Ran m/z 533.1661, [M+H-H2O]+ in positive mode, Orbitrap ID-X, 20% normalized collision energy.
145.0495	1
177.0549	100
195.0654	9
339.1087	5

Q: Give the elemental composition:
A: C26H30O13
Q: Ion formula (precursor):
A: C26H29O12+
Q: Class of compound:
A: Hydroxycinnamic acids and derivatives
Q: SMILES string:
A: C=CC1C(OC2OC(CO)C(O)C(OC(=O)C=Cc3ccc(O)c(OC)c3)C2O)OC=C2C(=O)OCCC21O
